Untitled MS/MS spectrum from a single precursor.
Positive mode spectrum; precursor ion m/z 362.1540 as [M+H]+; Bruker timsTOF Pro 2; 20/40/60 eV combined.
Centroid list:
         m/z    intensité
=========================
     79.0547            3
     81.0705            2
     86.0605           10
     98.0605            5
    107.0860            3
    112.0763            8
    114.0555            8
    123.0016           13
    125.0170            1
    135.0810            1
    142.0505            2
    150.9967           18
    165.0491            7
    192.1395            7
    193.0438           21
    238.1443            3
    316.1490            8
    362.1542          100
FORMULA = C18H23N3O3S
SMILES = O=C(O)C1CC2CCCCC2N1CCCc1nc(-c2cccs2)no1
NAME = 1-{3-[3-(thiophen-2-yl)-1,2,4-oxadiazol-5-yl]propyl}-octahydro-1H-indole-2-carboxylic acid
